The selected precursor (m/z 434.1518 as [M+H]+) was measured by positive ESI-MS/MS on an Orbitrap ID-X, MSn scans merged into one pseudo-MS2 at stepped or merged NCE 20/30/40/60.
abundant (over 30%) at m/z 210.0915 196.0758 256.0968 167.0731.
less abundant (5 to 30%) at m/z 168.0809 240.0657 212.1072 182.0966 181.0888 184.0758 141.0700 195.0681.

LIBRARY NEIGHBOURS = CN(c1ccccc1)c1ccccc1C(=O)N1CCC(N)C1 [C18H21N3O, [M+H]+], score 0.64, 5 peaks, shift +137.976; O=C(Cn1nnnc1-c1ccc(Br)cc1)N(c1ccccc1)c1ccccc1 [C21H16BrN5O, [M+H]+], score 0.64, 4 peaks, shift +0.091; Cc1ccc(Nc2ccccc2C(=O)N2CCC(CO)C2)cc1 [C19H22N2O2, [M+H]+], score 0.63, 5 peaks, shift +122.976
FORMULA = C26H24ClNO3
FRAGMENTS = 256.0968 C15H14NO3+, 210.0915 C14H12NO+, 196.0758 C13H10NO+
SMILES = C1CC1c1c(C=CC(=O)O)cnc2ccc(OC(C)c3c(Cl)cccc3C3CC3)cc12
